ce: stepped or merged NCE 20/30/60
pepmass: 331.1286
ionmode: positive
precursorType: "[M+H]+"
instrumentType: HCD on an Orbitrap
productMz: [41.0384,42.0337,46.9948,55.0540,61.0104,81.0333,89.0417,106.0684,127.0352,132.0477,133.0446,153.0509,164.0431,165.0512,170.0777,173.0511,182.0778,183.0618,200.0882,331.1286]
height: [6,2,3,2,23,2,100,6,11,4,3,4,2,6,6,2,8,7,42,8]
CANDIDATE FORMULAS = C15H20F2N2O2S (-0.1 ppm), C9H22N4O7S (+1.2 ppm), C12H27ClN2O2S2 (+3.3 ppm), C11H24Cl2N4O3 (-3.7 ppm), C11H27N2O3PS2 (+3.8 ppm); 30 CHNOPSFCl formulas within 5 ppm
FORMULA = C15H20F2N2O2S
SMILES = CSCC(C)NC(=O)NC1CCOC1c1ccc(F)c(F)c1
